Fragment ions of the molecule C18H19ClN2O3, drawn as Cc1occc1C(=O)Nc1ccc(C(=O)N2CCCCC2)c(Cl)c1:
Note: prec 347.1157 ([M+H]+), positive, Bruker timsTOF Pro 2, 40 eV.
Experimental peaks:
109.0288:100[C6H5O2+] 262.0272:12[C13H9ClNO3+] 112.0759:11[C6H10NO+] 347.1158:9[C18H20ClN2O3+] 154.9901:8 69.0699:8[C5H9+] 154.0064:4[C7H5ClNO+] 84.0809:2[C5H10N+]
